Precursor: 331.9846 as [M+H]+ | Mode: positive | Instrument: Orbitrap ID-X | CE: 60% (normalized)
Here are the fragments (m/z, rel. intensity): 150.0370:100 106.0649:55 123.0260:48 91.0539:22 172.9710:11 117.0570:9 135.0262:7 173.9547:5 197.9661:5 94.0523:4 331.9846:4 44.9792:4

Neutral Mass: 330.9779
Precursor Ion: C14H11BrN3S+
Fragments: 172.9710 C5H6BrN2+, 94.0523 C5H6N2+
Formula: C14H10BrN3S
Rdbe: 11
Groups: aniline nitrogen; benzene ring; pyridine; thiazole; aryl bromide
Name: 5-BROMO-N-(4-PHENYL-1,3-THIAZOL-2-YL)PYRIDIN-2-AMINE
Smiles: Brc1ccc(Nc2nc(-c3ccccc3)cs2)nc1
